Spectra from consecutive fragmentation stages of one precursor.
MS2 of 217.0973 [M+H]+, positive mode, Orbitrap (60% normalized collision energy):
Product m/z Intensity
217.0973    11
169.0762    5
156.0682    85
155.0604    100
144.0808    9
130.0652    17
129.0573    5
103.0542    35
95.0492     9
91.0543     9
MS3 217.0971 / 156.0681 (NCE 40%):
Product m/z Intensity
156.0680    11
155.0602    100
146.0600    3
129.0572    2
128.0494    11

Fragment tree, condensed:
C12H13N2O2+, minus C2H5O2 gives C10H8N2+
formula: C12H12N2O2
smiles: Cc1ccc(-n2nc(C(=O)O)cc2C)cc1
